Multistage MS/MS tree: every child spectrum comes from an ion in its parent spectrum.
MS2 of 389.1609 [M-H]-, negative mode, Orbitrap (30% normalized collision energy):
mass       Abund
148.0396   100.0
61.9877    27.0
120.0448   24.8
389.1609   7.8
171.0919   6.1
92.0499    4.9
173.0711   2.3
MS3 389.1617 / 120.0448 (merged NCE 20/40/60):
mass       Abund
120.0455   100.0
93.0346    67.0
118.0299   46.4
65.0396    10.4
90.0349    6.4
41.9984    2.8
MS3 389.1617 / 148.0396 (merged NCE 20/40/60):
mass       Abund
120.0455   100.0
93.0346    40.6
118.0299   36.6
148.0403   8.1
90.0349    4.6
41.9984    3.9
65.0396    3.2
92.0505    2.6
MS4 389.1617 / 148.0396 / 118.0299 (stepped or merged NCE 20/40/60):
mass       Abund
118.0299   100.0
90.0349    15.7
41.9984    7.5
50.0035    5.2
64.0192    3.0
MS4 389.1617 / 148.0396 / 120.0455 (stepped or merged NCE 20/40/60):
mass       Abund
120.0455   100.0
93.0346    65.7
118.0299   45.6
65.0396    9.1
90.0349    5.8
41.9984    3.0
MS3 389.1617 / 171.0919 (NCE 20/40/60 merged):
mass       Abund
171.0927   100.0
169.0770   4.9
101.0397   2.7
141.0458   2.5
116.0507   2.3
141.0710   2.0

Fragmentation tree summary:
C22H21N4O3-, minus C15H15N3O2 gives C7H6NO-
C22H21N4O3-, minus C14H15N3O gives C8H6NO2-, minus CH2O gives C7H4NO-
C22H21N4O3-, minus C14H15N3O gives C8H6NO2-, minus CO gives C7H6NO-
C22H21N4O3-, minus C11H10N2O3 gives C11H11N2-
Formula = C22H22N4O3
Smiles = Cc1nn(CCNC(=O)Cn2c(=O)oc3ccccc32)c(C)c1-c1ccccc1
